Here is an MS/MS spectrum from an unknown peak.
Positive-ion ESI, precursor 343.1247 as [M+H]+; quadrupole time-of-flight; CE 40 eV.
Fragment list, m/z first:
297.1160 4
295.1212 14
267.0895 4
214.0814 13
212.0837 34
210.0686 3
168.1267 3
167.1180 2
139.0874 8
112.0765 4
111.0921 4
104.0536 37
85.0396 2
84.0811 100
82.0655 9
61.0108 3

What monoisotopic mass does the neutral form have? 342.1169
Identify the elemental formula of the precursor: C16H24ClN2O2S+
Which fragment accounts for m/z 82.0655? C5H8N+
Do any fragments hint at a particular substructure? 84.0811 = tetrahydropyridinium (piperidine type)
Which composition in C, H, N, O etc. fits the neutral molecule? C16H23ClN2O2S
Inferred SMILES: O=C(C(N)CCSC)N1CCC(Oc2ccccc2Cl)CC1
Give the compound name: (2S)-2-amino-1-[4-(2-chlorophenoxy)piperidin-1-yl]-4-(methylsulfanyl)butan-1-one
